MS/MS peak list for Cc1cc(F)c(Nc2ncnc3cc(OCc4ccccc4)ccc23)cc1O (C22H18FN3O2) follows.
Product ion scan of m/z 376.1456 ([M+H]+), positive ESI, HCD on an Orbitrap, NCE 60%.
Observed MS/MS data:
65.039[3]; 91.054[100] C7H7+; 236.082[3] C14H10N3O+; 237.090[9]; 256.088[4] C14H11FN3O+; 257.096[3]; 285.091[3]
